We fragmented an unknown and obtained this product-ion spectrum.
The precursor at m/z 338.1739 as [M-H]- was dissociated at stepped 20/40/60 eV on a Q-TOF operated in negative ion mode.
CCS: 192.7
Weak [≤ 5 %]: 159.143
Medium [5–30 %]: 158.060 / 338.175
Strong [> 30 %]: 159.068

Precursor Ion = C17H20N7O-
Fragments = 159.068 C8H7N4-
Formula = C17H21N7O
Smiles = C(C)(NC(=O)Nc1ccc(-n2cccn2)nc1)c1c(C)nn(C)c1C
